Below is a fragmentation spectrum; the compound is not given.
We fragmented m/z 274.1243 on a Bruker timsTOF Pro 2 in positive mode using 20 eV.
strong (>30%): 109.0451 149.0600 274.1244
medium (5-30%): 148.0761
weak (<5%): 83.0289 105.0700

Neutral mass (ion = [M+H]+): 274.1243 - 1.0073 = 273.1170 Da.
Accurate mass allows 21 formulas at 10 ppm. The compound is C16H16FNO2 (+1.9 ppm, 9 rings plus double bonds).
Key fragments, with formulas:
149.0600 C9H9O2+, loss of C7H8FN
148.0761 C9H10NO+, loss of C7H7FO
109.0451 C7H6F+, loss of C9H11NO2; fluorobenzyl
Bond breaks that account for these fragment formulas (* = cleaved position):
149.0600 *C(=O)c1ccc(C)c(CO)c1
109.0451 *Cc1ccc(F)cc1
Formula C16H16FNO2 - structure Cc1ccc(C(=O)NCc2ccc(F)cc2)cc1CO.
